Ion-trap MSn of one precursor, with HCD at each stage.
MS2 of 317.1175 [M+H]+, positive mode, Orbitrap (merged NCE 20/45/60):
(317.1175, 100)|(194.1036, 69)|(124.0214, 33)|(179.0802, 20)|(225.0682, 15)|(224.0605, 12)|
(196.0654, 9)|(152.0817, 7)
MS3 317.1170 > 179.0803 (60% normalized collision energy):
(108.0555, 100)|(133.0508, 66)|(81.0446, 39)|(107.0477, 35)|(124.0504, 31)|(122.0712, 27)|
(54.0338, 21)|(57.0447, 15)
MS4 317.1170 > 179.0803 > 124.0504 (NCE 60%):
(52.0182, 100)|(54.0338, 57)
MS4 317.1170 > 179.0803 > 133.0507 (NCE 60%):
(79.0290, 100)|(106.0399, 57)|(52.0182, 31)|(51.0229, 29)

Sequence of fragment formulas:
C14H17N6OS+ -(C7H8NS)-> C7H9N5O+ -(CH4NO)-> C6H5N4+
Question: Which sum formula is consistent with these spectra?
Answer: C14H16N6OS
Question: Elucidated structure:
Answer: COc1nn(C)cc1-c1nnc(SCc2ccccn2)n1C
